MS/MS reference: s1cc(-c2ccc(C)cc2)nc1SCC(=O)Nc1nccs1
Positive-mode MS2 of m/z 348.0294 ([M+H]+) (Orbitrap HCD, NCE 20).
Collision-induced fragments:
big peaks [>30%]	248.0199
mid-size peaks [5-30%]	101.0166, 220.0250
